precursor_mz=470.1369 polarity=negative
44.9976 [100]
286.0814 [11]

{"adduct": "[M+HCOO]-", "candidate_formulas": "C26H15N7 (-0.5 ppm), C20H22F3N3O2S (+0.5 ppm), C16H24N7O3PS (-2.8 ppm), C18H29Cl2NO6 (+3.5 ppm); 99 CHNOPSFCl formulas within 5 ppm", "formula": "C20H22F3N3O2S", "rdbe": "10", "smiles": "O=S(=O)(CCc1ccccc1)N1CCC2CN(c3ccc(C(F)(F)F)cn3)CC21", "instrument": "Orbitrap ID-X", "collision_energy": "NCE 15%"}
